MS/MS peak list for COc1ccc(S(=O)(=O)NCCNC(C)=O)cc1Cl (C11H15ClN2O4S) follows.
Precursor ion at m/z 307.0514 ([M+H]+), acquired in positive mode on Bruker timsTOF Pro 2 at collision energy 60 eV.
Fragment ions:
74.015 : 5 C6H2+, 75.023 : 28 C6H3+, 77.039 : 89 C6H5+, 79.018 : 11, 85.076 : 4 C4H9N2+, 86.060 : 22 C4H8NO+, 97.992 : 9, 107.013 : 19, 111.000 : 71 C6H4Cl+, 113.016 : 8 C6H6Cl+, 125.987 : 100, 141.010 : 17 C7H6ClO+, 157.006 : 12, 188.978 : 8 C7H6ClO2S+
